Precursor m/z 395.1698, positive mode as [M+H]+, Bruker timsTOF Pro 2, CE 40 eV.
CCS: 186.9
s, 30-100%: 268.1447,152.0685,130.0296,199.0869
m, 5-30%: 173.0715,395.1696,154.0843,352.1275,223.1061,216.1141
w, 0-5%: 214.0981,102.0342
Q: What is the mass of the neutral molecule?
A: 394.1617
Q: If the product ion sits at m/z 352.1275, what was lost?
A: C2H5N
Q: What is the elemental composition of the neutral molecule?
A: C19H21F3N4O2
Q: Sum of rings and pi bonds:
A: 10
Q: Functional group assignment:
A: amide; lactam; tertiary amine; nitrile; benzene ring; piperazine; trifluoromethyl
Q: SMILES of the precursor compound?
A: c1ccc(C(=O)N2CCN(C3CCCN(CC(F)(F)F)C3=O)CC2)c(C#N)c1
Q: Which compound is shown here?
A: 2-{4-[2-oxo-1-(2,2,2-trifluoroethyl)piperidin-3-yl]piperazine-1-carbonyl}benzonitrile
